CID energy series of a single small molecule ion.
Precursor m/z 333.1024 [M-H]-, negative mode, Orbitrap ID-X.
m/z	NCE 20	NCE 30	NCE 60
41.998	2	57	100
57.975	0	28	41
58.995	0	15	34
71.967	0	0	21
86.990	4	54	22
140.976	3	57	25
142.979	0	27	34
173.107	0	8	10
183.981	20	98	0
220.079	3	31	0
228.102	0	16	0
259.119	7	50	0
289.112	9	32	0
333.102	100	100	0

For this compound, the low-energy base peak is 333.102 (C15H17N4O3S-) and the high-energy base peak is 41.998 (CNO-).
{"fragments": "289.112 C14H17N4OS-, 220.079 C12H14NOS-, 183.981 C5H2N3O3S-, 142.979 C3HN3O2S-, 140.976 C4HN2O2S-, 71.967 C2OS-, 58.995 C2H3S-, 57.975 CNS-", "formula": "C15H18N4O3S", "smiles": "c1(NC(=O)CSc2n[nH]c(=O)[nH]c2=O)ccc(CCCC)cc1"}
